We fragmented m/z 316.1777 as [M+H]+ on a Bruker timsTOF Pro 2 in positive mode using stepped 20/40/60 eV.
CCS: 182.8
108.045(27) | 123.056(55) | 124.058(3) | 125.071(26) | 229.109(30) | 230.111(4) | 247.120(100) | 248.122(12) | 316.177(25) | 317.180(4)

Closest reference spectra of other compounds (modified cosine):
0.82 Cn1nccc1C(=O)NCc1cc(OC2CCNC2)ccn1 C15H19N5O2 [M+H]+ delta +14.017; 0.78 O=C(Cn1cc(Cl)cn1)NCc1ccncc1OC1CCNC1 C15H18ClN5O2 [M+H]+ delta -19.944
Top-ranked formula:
C16H21N5O2
Inferred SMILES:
Cc1n[nH]c(C(=O)NCc2cc(OC3CCNC3)ccn2)c1C
